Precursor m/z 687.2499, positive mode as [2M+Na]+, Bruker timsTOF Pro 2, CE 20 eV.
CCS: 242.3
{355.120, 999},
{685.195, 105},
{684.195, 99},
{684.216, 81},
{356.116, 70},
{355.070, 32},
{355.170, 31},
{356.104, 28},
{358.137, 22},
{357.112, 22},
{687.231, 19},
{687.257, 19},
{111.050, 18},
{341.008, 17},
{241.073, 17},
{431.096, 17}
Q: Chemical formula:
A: C16H20N4O2S
Q: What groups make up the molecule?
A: amide; urea; benzene ring; thiazole
Q: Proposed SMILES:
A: CNC(=O)CNC(=O)Nc1nc(C)c(Cc2cccc(C)c2)s1
Q: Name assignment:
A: N-methyl-2-[({4-methyl-5-[(3-methylphenyl)methyl]-1,3-thiazol-2-yl}carbamoyl)amino]acetamide
